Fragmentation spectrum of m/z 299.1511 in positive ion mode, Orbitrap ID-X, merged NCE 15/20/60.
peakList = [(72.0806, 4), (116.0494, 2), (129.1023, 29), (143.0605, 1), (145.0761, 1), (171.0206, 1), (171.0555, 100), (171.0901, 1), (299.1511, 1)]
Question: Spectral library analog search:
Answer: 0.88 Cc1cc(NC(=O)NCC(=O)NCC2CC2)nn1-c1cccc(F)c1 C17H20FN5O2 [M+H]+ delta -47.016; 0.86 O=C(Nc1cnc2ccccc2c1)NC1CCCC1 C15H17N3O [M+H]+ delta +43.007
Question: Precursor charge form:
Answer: [M+H]+
Question: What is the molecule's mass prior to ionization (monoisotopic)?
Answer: 298.1430
Question: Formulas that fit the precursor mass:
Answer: C9H18N10S (+0.5 ppm), C8H20ClFN8O (+1.9 ppm), C16H18N4O2 (+2.8 ppm), C12H23FO7 (+3.5 ppm); 14 CHNOPSFCl formulas within 5 ppm
Question: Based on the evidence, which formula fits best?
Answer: C16H18N4O2
Question: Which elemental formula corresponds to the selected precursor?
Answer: C16H19N4O2+
Question: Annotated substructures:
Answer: amide, urea, benzene ring, pyridine, pyrrolidine
Question: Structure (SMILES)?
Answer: O=C(NCC(=O)N1CCCC1)Nc1ccc2cnccc2c1
